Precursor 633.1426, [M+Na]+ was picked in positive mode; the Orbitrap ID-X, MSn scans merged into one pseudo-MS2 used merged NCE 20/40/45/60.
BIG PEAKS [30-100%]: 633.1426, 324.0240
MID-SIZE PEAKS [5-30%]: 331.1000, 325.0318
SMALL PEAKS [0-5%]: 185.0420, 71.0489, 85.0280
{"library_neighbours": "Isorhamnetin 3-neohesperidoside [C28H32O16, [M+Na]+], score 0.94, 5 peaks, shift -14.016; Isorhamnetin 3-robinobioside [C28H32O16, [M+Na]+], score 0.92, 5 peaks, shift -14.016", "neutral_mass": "610.1534", "candidate_formulas": "C27H30O16 (0.0 ppm), C20H32ClF4N6O5PS (+2.7 ppm), C22H31Cl2F2N8O4P (-2.8 ppm), C23H29F3N4O10S (-3.7 ppm), C28H28FN6O5PS (-4.9 ppm); 504 CHNOPSFCl formulas within 5 ppm", "formula": "C27H30O16", "precursor_ion": "C27H30NaO16+", "class": "Flavonoids / Flavonoid glycosides", "np_class": "Shikimates and Phenylpropanoids; Flavonoids; Flavonols", "smiles": "CC1OC(OCC2OC(Oc3c(-c4ccc(O)c(O)c4)oc4cc(O)cc(O)c4c3=O)C(O)C(O)C2O)C(O)C(O)C1O"}
